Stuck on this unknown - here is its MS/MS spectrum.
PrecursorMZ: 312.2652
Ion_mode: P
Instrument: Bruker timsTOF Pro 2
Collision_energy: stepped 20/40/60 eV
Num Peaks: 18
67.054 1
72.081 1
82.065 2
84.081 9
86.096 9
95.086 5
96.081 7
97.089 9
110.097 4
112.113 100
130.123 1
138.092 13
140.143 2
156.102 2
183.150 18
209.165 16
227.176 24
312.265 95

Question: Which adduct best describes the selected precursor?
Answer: [M+H]+
Question: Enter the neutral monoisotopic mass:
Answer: 311.2573
Question: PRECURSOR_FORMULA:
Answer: C17H34N3O2+
Question: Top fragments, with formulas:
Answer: 227.176 C12H23N2O2+; 209.165 C12H21N2O+; 183.150 C10H19N2O+; 138.092 C8H12NO+; 112.113 C7H14N+
Question: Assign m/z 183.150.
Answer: C10H19N2O+
Question: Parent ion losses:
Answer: C5H11N (piperidine) to 227.176
Question: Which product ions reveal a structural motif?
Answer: 84.081 = tetrahydropyridinium (piperidine type)
Question: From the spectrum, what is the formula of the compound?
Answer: C17H33N3O2
Question: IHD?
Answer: 3
Question: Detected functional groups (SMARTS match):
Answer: alcohol, tertiary amine, urea, piperidine, pyrrolidine
Question: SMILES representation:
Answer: CC(C)(O)C1CCCN1C(=O)NCC(C)(C)N1CCCCC1
Question: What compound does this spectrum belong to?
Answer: 2-(2-hydroxypropan-2-yl)-N-[2-methyl-2-(piperidin-1-yl)propyl]pyrrolidine-1-carboxamide
